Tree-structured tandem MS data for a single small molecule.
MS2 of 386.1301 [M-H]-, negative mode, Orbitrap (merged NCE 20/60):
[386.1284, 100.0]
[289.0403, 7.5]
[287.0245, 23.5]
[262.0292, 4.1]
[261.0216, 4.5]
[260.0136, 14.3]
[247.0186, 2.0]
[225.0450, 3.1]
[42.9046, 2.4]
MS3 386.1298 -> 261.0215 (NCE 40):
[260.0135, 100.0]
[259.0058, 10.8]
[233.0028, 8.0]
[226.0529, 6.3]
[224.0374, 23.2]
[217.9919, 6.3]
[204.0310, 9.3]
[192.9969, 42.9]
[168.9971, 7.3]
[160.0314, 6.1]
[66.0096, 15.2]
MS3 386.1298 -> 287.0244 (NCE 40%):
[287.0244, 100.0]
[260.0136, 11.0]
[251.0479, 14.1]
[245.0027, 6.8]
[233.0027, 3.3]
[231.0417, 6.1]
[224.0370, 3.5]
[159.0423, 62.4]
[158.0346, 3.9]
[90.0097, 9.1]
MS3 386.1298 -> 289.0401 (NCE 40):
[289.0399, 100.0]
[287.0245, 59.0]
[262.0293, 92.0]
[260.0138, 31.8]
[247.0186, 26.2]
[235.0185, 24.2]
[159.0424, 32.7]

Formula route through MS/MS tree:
C18H18ClFN7- -(C6H13N)-> C12H5ClFN6-
C18H18ClFN7- -(C6H11N)-> C12H7ClFN6-
- Which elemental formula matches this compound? C18H19ClFN7
- Can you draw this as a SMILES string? CN1CCC(Nc2ncc3ncnc(Nc4ccc(F)c(Cl)c4)c3n2)CC1
- Record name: Falnidamol
